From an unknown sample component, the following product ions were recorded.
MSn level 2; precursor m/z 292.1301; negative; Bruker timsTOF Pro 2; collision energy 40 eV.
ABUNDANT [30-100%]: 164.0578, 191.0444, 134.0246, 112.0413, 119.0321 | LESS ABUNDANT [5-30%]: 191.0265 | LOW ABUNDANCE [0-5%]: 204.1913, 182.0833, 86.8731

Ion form [M-H]-; neutral M computed as 292.1301 + 1.0073 = 293.1374.
Elemental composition C14H19N3O4 (-0.6 ppm, RDBE 7), picked from 21 formulas within 10 ppm.
Consistent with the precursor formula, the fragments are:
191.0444 C9H7N2O3-, loss of C5H11NO
164.0578 C8H8N2O2-, loss of C6H10NO2
112.0413 C5H6NO2-, loss of C9H12N2O2
Substructure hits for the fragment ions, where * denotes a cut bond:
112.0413 *C(=O)CNC(=O)CC
Record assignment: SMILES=CCC(=O)NCC(=O)Nc1cc(C(=O)NC)ccc1OC; formula=C14H19N3O4
